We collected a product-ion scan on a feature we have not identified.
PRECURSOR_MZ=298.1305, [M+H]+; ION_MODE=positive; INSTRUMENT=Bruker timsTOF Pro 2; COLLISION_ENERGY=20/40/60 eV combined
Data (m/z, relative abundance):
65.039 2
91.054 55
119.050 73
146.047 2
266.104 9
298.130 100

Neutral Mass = 297.1226
Fragments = 266.104 C14H12N5O+, 91.054 C7H7+
Neutral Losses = CH4O (methanol) to 266.104
Formula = C15H15N5O2
Groups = methoxy, aniline nitrogen, benzene ring, pyrimidine
Smiles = COCc1ncc(-c2noc(-c3cccc(C)c3)n2)c(N)n1
Name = 2-(methoxymethyl)-5-[5-(3-methylphenyl)-1,2,4-oxadiazol-3-yl]pyrimidin-4-amine
